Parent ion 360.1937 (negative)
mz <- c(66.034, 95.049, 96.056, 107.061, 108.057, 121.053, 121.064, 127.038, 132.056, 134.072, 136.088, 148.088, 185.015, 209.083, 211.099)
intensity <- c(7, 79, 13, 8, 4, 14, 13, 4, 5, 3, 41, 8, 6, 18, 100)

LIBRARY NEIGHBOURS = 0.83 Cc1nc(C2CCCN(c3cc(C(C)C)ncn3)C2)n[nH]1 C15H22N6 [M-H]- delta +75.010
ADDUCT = [M-H]-
FORMULA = C20H23N7
SMILES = Cc1nc(C2CCCN(c3nc(-c4cccnc4)nc4c3CCC4)C2)n[nH]1
INSTRUMENT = Orbitrap ID-X
COLLISION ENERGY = NCE 60%
